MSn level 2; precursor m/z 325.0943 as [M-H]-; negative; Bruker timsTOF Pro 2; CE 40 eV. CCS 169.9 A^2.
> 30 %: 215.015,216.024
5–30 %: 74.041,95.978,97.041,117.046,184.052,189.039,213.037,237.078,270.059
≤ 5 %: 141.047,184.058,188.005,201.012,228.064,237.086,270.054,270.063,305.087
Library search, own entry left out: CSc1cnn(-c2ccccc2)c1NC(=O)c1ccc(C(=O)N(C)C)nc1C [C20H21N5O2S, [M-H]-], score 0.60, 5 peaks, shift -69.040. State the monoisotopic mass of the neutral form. 326.1013. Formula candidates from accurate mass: C14H16F2N4OS (+0.9 ppm), C16H22O3S2 (+1.7 ppm), C10H15N8O3P (+3.4 ppm), C17H10N8 (-3.9 ppm), C10H19ClN4O6 (+6.9 ppm); 64 CHNOPSFCl formulas within 10 ppm. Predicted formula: C14H16F2N4OS. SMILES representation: C(C(F)F)N(C)C(=O)Nc1c(SC)cnn1-c1ccccc1.
